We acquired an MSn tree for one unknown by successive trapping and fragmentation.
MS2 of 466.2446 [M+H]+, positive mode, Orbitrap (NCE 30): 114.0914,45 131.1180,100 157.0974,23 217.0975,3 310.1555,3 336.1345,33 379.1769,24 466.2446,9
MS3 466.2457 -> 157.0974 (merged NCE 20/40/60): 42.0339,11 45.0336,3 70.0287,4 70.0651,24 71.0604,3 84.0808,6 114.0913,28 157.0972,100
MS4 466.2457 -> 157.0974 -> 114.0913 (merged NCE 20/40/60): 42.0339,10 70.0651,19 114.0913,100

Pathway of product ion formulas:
C25H32N5O4+ -(C18H19N3O2)-> C7H13N2O2+ -(CHNO)-> C6H12NO+
1. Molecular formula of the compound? C25H31N5O4
2. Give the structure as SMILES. O=C(NCCN1CCOCC1)Nc1ccc(C(=O)C=Cc2cccc(N3CCOCC3)n2)cc1
